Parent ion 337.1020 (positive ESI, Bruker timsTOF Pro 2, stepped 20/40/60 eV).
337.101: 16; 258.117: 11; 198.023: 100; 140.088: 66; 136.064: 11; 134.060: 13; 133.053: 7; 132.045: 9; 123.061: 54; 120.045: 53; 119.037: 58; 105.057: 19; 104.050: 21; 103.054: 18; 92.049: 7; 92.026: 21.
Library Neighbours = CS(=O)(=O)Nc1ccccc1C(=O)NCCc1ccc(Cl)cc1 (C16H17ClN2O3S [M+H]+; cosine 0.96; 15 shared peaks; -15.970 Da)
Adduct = [M+H]+
Neutral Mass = 336.0944
Candidate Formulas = C16H17FN2O3S (+1.0 ppm), C11H13ClN10O (-4.5 ppm), C13H16ClF3N4O (-5.2 ppm); 93 CHNOPSFCl formulas within 10 ppm
Formula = C16H17FN2O3S
Fragments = 198.023 C8H8NO3S+, 140.088 C8H11FN+, 134.060 C8H8NO+, 123.061 C8H8F+, 120.045 C7H6NO+, 119.037 C7H5NO+, 105.057 C7H7N+, 103.054 C8H7+
Smiles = CS(=O)(=O)Nc1ccccc1C(=O)NCCc1ccccc1F
